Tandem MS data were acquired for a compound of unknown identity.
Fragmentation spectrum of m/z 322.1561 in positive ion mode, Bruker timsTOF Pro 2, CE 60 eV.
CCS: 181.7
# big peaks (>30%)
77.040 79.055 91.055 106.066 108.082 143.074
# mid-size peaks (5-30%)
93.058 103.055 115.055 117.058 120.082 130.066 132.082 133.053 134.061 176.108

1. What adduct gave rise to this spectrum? [M+H]+
2. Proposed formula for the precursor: C19H20N3O2+
3. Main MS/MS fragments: 106.066 C7H8N+, 91.055 C7H7+, 79.055 C6H7+
4. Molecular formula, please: C19H19N3O2
5. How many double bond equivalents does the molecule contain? 12
6. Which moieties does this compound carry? amide; benzene ring; imidazole
7. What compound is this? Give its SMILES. O=C(Nc1cccc(Cn2cnc3ccccc32)c1)C1CCCO1
